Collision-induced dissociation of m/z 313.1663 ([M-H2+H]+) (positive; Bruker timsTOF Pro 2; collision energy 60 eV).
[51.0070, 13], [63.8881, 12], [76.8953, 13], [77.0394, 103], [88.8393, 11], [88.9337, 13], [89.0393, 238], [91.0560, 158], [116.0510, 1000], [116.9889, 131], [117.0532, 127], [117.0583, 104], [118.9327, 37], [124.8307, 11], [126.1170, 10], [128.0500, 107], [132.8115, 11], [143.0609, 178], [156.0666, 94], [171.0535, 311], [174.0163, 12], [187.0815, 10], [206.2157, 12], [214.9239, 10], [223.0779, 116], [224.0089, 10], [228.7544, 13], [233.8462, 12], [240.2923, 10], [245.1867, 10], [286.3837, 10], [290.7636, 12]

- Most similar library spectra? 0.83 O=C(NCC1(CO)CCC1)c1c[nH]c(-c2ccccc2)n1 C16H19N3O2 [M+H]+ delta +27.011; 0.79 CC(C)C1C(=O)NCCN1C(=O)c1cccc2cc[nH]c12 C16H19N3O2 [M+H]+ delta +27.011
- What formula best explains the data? C17H22N4O2
- Functional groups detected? aniline nitrogen; benzene ring; pyrrolidine; pyrimidine
- So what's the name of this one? 1,3-dimethyl-6-{[4-methyl-3-(pyrrolidin-1-yl)phenyl]amino}-1,2,3,4-tetrahydropyrimidine-2,4-dione
- Canonical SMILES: Cn1c(Nc2ccc(C)c(N3CCCC3)c2)cc(=O)n(C)c1=O
